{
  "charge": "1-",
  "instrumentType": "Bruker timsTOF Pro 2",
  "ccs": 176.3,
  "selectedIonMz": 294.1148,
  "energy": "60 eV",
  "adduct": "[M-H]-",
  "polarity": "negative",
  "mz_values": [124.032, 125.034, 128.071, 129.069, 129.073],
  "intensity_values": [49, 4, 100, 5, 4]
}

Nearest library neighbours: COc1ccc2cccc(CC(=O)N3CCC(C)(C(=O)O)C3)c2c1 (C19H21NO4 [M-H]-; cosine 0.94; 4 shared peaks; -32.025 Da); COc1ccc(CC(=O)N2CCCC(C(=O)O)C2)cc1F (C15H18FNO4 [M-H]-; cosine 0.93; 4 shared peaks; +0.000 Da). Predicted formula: C15H18FNO4. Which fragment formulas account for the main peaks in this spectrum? 128.071 C6H10NO2-. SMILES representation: N1(C(=O)Cc2ccc(OC)c(F)c2)CCC(C)(C(=O)O)C1.
